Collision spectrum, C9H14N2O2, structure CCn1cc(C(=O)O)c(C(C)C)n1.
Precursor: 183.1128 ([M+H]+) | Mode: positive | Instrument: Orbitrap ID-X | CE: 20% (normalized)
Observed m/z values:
S (above 30% of base peak) | 183.113 [C9H15N2O2+]
M (5-30%) | 141.066 [C6H9N2O2+]; 97.076 [C5H9N2+]
W (below 5%) | 155.081 [C7H11N2O2+]; 139.123 [C8H15N2+]
